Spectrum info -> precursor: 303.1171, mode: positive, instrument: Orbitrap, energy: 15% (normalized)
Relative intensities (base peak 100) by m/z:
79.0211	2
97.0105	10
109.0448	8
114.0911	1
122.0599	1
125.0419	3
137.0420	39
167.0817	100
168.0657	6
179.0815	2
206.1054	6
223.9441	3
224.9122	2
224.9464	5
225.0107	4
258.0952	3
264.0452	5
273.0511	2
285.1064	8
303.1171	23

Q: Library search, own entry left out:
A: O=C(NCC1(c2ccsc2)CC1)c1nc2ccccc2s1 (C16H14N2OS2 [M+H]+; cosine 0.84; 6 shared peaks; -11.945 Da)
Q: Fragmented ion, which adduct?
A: [M+H]+
Q: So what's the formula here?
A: C16H18N2O2S
Q: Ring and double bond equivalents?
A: 9
